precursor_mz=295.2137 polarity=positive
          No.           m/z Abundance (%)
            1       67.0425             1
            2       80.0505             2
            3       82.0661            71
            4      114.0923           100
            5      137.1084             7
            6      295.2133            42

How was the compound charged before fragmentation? [M+H]+
Molecular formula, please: C15H26N4O2
Which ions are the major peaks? 137.1084 C8H13N2+, 114.0923 C6H12NO+, 82.0661 C5H8N+
Which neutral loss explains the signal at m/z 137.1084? C7H14N2O2
Which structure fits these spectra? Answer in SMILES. COC1CC(C(=O)NCCc2c(C)nn(C)c2C)N(C)C1
Compound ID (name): (2S,4S)-4-methoxy-1-methyl-N-[2-(1,3,5-trimethyl-1H-pyrazol-4-yl)ethyl]pyrrolidine-2-carboxamide
Instrument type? Bruker timsTOF Pro 2
CE: stepped 20/40/60 eV
Collision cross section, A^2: 167.9
